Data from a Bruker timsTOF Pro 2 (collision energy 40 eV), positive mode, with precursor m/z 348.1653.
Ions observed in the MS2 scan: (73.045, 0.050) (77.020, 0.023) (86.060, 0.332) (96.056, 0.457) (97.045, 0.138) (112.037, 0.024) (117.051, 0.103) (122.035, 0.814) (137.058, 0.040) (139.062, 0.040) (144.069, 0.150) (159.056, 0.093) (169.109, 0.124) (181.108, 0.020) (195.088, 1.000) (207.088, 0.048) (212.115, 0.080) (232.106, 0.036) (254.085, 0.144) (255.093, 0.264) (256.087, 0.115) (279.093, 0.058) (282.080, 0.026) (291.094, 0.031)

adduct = [M+H]+
formula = C14H20F3N5O2
smiles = CN(C)C(=O)Cn1ccc(NC(=O)NC(C)(C2CC2)C(F)(F)F)n1
name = 2-(3-{[(2-cyclopropyl-1,1,1-trifluoropropan-2-yl)carbamoyl]amino}-1H-pyrazol-1-yl)-N,N-dimethylacetamide
